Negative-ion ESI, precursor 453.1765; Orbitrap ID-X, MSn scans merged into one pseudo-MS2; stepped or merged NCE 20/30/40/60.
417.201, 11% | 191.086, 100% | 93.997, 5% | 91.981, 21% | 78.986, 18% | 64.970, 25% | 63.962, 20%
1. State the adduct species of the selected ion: [M+Cl]-
2. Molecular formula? C18H34N4O3S2
3. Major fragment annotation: 191.086 C7H15N2O2S-, 91.981 CH2NO2S-, 64.970 HO2S-
4. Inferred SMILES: CS(=O)(=O)NCC1CCCCN1C(=O)NCC1(N2CCSCC2)CCCC1
